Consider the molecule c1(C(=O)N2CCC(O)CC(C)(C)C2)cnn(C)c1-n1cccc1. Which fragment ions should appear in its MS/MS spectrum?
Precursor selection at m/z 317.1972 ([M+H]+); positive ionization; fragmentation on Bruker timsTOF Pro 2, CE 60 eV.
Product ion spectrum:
{"peak_mz": [92.050, 93.046, 103.042, 104.050, 105.047, 119.061, 159.044, 174.067],
 "int": [27, 13, 23, 23, 11, 36, 14, 100],
 "ann": ["C6H6N+", "C5H5N2+", "C7H5N+", "C7H6N+", "", "", "", "C9H8N3O+"]}
